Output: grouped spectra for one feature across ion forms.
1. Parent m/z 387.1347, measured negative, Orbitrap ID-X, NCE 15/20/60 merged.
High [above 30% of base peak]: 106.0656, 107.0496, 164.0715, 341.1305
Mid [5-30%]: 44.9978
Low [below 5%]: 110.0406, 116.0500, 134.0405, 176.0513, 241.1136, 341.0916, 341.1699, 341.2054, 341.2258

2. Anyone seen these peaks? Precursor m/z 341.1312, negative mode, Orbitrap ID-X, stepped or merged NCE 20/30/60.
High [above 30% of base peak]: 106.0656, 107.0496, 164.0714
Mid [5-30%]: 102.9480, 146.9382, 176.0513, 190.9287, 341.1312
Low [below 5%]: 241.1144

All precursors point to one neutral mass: 342.1365 from 387.1347 as [M+HCOO]-, 342.1385 from 341.1312 as [M-H]-.
Question: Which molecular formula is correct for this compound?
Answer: C19H19FN2O3
Question: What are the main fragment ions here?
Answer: from the [M+HCOO]- precursor, 241.1136 C15H14FN2-; 176.0513 C10H7FNO-; 164.0715 C9H10NO2-; 107.0496 C7H7O-; 106.0656 C7H8N-
Question: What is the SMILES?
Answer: c1cc(F)ccc1N1CC(NC(=O)COc2ccccc2C)CC1=O
